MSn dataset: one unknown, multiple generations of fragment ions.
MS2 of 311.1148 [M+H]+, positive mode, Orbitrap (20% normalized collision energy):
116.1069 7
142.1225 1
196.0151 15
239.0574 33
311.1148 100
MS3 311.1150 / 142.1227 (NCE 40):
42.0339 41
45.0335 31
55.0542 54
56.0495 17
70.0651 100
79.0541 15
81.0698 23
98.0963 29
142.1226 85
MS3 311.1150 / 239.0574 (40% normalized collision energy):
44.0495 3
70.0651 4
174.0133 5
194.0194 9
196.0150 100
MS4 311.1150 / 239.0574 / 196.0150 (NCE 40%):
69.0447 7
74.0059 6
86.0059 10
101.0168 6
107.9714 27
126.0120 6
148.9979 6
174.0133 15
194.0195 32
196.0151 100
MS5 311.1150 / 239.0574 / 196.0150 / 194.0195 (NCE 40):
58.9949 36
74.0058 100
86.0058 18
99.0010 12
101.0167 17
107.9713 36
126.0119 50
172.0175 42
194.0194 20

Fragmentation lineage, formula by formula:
C11H18F3N4OS+, minus C3H2F3N3S gives C8H16NO+
C11H18F3N4OS+, minus C4H8O gives C7H10F3N4S+, minus C2H5N gives C5H5F3N3S+
Neutral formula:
C11H17F3N4OS
Structure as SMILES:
C1CN(CCNc2nc(C(F)(F)F)ns2)CC(C)(C)O1
